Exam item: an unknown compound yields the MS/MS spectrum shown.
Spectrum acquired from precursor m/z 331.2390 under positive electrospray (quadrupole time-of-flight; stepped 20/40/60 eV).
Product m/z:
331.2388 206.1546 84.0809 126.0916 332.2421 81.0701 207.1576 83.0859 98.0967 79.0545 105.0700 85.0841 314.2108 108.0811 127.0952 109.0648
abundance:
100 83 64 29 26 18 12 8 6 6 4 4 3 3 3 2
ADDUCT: [M+H]+
NEUTRAL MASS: 330.2307
PRECURSOR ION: C20H31N2O2+
FRAGMENTS: 206.1546 C13H20NO+; 126.0916 C7H12NO+; 105.0700 C8H9+; 98.0967 C6H12N+; 84.0809 C5H10N+; 83.0859 C6H11+; 81.0701 C6H9+; 79.0545 C6H7+
DIAGNOSTIC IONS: 84.0809 = tetrahydropyridinium (piperidine type)
FORMULA: C20H30N2O2
RDBE: 7
GROUPS: amide; primary amine; benzene ring; piperidine
SMILES: Cc1cccc(C)c1OC1CCN(C(=O)C2CCCC(N)C2)CC1
